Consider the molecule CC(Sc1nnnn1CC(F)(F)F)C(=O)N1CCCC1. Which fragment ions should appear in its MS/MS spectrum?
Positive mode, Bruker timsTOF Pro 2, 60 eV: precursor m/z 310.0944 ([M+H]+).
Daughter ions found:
- BIG PEAKS (> 30 %): 98.0603, 102.0374
- MID-SIZE PEAKS (5–30 %): 70.0650, 98.0965
- SMALL PEAKS (≤ 5 %): 72.0804, 73.0111, 104.0329, 130.0686
CCS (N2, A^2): 161.6
